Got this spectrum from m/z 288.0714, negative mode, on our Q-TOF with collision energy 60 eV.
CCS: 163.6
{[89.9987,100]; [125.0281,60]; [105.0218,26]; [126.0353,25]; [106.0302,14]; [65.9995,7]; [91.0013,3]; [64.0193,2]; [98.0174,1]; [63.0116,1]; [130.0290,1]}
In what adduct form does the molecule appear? [M-H]-. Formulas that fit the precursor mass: C12H16FNO4S (+0.9 ppm), C8H16FNO9 (-7.7 ppm), C9H16N5O2PS (+8.5 ppm), C9H18Cl2FN3O2 (+9.2 ppm); 37 CHNOPSFCl formulas within 10 ppm. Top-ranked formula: C12H16FNO4S. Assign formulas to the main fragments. 106.0302 C6H4NO-; 105.0218 C6H3NO-. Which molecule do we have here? N-(3-fluoro-5-hydroxyphenyl)-1-(oxan-2-yl)methanesulfonamide. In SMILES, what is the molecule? O=S(=O)(CC1CCCCO1)Nc1cc(O)cc(F)c1.
